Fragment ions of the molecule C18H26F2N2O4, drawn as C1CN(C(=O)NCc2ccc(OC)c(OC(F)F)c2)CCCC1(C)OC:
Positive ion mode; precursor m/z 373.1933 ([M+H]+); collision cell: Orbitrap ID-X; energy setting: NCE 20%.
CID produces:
intense, over 30%:
187.056	112.112	341.166	138.091	167.118
moderate, 5 to 30%:
301.155	245.092	170.118
faint, up to 5%:
122.097
